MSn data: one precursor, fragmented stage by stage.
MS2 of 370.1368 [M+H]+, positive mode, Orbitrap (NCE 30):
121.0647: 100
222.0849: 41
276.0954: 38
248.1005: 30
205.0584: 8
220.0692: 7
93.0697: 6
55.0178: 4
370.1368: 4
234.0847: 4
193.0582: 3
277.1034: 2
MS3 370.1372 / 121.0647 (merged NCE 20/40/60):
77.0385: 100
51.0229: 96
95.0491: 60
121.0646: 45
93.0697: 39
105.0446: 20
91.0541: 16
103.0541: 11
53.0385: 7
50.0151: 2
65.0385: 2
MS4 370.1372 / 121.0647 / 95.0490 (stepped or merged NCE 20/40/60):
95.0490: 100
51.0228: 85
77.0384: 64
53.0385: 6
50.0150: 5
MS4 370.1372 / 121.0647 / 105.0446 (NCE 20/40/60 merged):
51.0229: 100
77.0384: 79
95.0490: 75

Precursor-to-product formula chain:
C17H19F3N3O3+, minus C9H10F3N3O2 gives C8H9O+, minus C2H2 gives C6H7O+
{"formula": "C17H18F3N3O3", "smiles": "c1cccc(OC(C)C(=O)N2CCCC(c3nnc(C(F)(F)F)o3)C2)c1"}
